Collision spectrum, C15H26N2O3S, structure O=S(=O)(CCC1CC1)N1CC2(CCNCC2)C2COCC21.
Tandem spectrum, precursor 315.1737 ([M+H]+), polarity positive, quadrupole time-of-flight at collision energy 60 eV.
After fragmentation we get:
strong (>30%): 94.0658 [C6H8N+] 96.0814 [C6H10N+] 108.0814 [C7H10N+] 151.1235 [C9H15N2+]
medium (5-30%): 77.0392 [C6H5+] 79.0548 [C6H7+] 80.0503 [C5H6N+] 82.0658 [C5H8N+] 91.0546 [C7H7+] 93.0581 [C6H7N+] 95.0732 [C6H9N+] 95.0863 [C7H11+] 106.0657 [C7H8N+] 107.0731 [C7H9N+] 110.0969 [C7H12N+] 120.0813 [C8H10N+] 122.0970 [C8H12N+] 123.0959 124.0762 [C7H10NO+] 124.1126 [C8H14N+]
